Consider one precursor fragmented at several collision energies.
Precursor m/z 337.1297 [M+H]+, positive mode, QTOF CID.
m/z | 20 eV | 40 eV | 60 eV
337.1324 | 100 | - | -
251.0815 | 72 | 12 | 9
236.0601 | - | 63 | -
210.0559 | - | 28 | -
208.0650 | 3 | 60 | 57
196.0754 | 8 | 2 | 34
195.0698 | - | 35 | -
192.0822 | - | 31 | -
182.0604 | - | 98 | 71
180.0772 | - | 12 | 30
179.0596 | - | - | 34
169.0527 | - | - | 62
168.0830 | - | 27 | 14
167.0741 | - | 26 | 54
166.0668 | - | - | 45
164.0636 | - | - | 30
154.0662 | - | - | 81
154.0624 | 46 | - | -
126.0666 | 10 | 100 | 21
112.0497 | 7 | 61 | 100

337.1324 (C18H17N4O3+) is most intense at low collision energy but is overtaken by 112.0497 (C4H6N3O+) at high collision energy.
Neutral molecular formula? C18H16N4O3. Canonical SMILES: COc1ccc2ccccc2c1-c1cc(Cn2ncn(C)c2=O)on1. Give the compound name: 1-{[3-(2-methoxynaphthalen-1-yl)-1,2-oxazol-5-yl]methyl}-4-methyl-4,5-dihydro-1H-1,2,4-triazol-5-one.
